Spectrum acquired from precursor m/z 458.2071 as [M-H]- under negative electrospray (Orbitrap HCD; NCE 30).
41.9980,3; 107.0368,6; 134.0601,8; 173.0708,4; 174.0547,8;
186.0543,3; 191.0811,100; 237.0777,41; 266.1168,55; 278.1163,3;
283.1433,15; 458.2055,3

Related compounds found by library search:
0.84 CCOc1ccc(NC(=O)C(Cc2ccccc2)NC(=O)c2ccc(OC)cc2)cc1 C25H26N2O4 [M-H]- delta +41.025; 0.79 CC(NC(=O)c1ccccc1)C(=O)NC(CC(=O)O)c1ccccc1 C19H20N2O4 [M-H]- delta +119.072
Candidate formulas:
C22H29F4N3O3 (-0.3 ppm), C18H28F3N9S (+0.7 ppm), C24H33ClF3NO2 (-1.8 ppm), C27H29N3O4 (-3.1 ppm), C15H35ClN7O5P (+3.9 ppm); 73 CHNOPSFCl formulas within 5 ppm
Anyone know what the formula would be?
C27H29N3O4
What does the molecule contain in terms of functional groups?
amide, benzene ring
What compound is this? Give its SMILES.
CCOc1ccc(NC(=O)C(Cc2ccccc2)NC(=O)CNC(=O)c2ccc(C)cc2)cc1
